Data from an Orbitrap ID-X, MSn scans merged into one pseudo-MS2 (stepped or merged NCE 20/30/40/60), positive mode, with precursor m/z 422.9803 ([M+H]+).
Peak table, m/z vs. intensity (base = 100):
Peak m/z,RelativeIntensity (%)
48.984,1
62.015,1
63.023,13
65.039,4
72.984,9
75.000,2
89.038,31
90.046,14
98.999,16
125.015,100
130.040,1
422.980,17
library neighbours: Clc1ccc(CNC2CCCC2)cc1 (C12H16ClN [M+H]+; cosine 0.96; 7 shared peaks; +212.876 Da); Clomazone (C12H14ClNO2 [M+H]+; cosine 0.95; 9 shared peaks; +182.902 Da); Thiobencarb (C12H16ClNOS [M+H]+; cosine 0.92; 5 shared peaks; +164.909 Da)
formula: C16H11ClN4O2S3
precursor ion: C16H12ClN4O2S3+
fragments: 125.015 C7H6Cl+, 90.046 C7H6+, 89.038 C7H5+
diagnostic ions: 125.015 = chlorobenzyl
smiles: O=S1(=O)N=C(Nc2nnc(SCc3ccccc3Cl)s2)c2ccccc21
